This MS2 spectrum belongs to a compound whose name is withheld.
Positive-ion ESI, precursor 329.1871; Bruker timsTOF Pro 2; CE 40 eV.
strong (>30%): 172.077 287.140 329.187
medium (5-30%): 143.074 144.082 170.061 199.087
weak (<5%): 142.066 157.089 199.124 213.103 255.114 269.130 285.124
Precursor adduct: [M+H]+
So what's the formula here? C19H24N2O3
Q: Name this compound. 2-methyl-6-{2-[(propan-2-yloxy)methyl]morpholine-4-carbonyl}quinoline
Write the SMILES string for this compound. Cc1ccc2cc(C(=O)N3CCOC(COC(C)C)C3)ccc2n1
